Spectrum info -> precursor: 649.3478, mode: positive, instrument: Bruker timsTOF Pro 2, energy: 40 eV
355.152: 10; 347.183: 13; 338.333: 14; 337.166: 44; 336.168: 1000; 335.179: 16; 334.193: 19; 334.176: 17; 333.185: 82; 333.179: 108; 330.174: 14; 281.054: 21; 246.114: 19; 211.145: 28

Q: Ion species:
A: [2M+Na]+
Q: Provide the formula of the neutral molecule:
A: C18H23N3O2
Q: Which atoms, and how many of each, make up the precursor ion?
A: C36H46N6NaO4+
Q: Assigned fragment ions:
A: 336.168 C18H23N3NaO2+
Q: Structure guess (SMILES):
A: Cc1cccn2cc(CC(=O)N3CCC(O)CC34CCC4)nc12
